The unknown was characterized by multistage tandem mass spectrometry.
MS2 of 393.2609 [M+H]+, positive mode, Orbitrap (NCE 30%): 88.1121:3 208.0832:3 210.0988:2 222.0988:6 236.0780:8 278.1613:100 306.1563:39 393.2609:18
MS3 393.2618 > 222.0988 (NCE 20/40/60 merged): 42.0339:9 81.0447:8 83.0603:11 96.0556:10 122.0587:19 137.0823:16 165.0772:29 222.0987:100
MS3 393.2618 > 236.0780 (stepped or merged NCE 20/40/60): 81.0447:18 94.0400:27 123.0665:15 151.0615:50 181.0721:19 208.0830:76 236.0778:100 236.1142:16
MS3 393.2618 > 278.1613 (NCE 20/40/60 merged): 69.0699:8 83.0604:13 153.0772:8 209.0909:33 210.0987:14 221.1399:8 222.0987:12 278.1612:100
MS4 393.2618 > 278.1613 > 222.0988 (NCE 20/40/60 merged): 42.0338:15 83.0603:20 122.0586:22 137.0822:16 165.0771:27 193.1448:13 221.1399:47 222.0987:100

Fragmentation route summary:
C19H33N6O3+ -(C10H21NO)-> C9H12N5O2+
C19H33N6O3+ -(C10H23N)-> C9H10N5O3+
C19H33N6O3+ -(C6H13NO)-> C13H20N5O2+ -(C4H8)-> C9H12N5O2+
Formula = C19H32N6O3
Class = Organoheterocyclic compounds > Imidazopyrimidines > Purines and purine derivatives
Smiles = CC(C)CCNC(=O)Cn1c(NCCC(C)C)nc2c1c(=O)n(C)c(=O)n2C
